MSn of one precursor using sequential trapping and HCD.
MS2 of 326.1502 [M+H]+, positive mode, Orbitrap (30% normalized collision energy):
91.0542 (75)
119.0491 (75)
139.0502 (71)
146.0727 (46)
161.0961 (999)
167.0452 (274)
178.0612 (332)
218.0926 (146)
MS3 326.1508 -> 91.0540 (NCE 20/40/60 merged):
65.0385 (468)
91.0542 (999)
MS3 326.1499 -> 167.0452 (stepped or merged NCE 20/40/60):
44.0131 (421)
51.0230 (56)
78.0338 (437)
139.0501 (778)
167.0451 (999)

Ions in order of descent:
C18H20N3O3+ -(C11H13N3O3)-> C7H7+
Formula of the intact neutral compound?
C18H19N3O3
What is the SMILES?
COc1ccc(C2CCN(C(=O)c3ccc(C(N)=O)cn3)C2)cc1
